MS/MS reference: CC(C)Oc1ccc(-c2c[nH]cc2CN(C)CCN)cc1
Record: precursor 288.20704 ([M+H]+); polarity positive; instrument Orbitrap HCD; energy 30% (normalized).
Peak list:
58.06513  0.341 / 75.09161  0.553 / 172.07575  1.000 / 214.12289  0.291.
